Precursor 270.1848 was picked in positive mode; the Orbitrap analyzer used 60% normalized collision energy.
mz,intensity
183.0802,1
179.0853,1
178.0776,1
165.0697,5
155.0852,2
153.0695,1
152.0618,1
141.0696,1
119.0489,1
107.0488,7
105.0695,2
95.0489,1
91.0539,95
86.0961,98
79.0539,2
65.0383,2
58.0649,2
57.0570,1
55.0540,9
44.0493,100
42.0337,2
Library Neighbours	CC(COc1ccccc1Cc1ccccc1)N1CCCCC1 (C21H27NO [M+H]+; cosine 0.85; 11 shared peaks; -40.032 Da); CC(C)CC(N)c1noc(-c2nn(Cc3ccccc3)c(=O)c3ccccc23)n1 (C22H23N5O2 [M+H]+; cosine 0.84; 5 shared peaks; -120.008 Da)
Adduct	[M+H]+
Neutral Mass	269.1780
Formula	C18H23NO
Class	Benzene and substituted derivatives / Diphenylmethanes
Name	Bifemelane
Smiles	c1ccc(OCCCCNC)c(Cc2ccccc2)c1
